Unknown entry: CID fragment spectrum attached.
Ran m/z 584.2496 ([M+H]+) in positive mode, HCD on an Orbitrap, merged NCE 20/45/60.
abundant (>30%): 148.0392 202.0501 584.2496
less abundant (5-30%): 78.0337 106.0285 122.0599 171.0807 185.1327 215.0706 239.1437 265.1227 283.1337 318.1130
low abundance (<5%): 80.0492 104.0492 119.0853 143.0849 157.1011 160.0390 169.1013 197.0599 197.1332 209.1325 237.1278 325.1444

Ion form [M+H]+; neutral M computed as 584.2496 - 1.0073 = 583.2423.
237 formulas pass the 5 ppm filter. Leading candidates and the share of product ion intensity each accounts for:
C27H34ClN9O4 +0.2 ppm, 100%
C24H37N7O8S -0.2 ppm, 100%
C26H34N9O5P +0.5 ppm, 100%
C31H37NO10 +1.0 ppm, 100%
Rather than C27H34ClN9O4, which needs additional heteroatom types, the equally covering C31H37NO10 is selected (+1.0 ppm, RDBE 14).
The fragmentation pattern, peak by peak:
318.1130 C20H16NO3+, loss of C11H22O7
202.0501 C11H8NO3+, loss of C20H30O7
171.0807 C12H11O+, loss of C19H27NO9
160.0390 C9H6NO2+, loss of C22H32O8
157.1011 C12H13+, loss of C19H25NO10
143.0849 C11H11+, loss of C20H27NO10
119.0853 C9H11+, loss of C22H27NO10
80.0492 C5H6N+, loss of C26H32O10
78.0337 C5H4N+, loss of C26H34O10
The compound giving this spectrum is Pyripyropene A, C31H37NO10, SMILES CC(=O)OCC1(C)C(OC(C)=O)CCC2(C)C1CC(OC(C)=O)C1(C)Oc3cc(-c4cccnc4)oc(=O)c3C(O)C21.
